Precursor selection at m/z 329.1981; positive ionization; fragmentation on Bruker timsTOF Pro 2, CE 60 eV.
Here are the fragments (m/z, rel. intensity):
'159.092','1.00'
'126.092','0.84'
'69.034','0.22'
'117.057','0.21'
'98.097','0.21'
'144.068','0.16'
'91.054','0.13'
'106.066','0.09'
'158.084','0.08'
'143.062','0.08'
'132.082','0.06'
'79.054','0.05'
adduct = [M+H]+
formula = C18H24N4O2
smiles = CCC(C(=O)NCc1nc2cccc(C)c2n1C)N1CCCC1=O
